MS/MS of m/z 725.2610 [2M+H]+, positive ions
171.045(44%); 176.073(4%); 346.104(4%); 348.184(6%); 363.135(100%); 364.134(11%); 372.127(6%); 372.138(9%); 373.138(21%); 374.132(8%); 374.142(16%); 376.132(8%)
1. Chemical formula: C21H18N2O4
2. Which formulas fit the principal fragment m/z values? 363.135 C21H19N2O4+; 176.073 C10H10NO2+; 171.045 C11H7O2+
3. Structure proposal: O=C(NCc1cccc(N2CCOC2=O)c1)c1cc2ccccc2cc1O
4. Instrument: Bruker timsTOF Pro 2
5. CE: stepped 20/40/60 eV
6. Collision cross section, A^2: 255.8
